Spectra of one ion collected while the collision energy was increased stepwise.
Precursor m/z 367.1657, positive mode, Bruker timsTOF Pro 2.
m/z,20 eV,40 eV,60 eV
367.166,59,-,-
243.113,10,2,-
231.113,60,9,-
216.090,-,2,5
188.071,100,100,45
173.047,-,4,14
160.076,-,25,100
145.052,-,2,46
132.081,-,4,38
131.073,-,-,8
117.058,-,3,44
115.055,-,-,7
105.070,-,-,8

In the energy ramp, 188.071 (C11H10NO2+) starts as the base peak and 160.076 (C10H10NO+) ends as it.
In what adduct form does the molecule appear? [M+H]+
Which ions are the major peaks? 231.113 C13H15N2O2+, 188.071 C11H10NO2+, 173.047 C10H7NO2+, 160.076 C10H10NO+, 145.052 C9H7NO+, 132.081 C9H10N+, 117.058 C8H7N+
What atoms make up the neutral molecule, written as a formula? C21H22N2O4
Structure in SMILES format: COc1ccc2c(c1)OCCN(C(=O)c1ccc3c(c1)NC(=O)C3(C)C)C2
